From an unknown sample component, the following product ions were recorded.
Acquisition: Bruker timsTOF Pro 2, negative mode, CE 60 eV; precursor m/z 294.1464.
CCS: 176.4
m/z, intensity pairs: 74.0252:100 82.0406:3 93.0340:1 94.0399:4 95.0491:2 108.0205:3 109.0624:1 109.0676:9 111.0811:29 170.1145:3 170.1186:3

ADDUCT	[M-H]-
NEUTRAL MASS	295.1532
PRECURSOR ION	C14H20N3O4-
FRAGMENTS	170.1186 C9H16NO2-; 111.0811 C7H11O-; 109.0676 C7H9O-; 94.0399 C4H4N3-; 74.0252 C2H4NO2-
FORMULA	C14H21N3O4
SMILES	CC1CCCC(OCC(=O)Nc2ccn(CC(=O)O)n2)C1
NAME	2-(3-{2-[(3-methylcyclohexyl)oxy]acetamido}-1H-pyrazol-1-yl)acetic acid
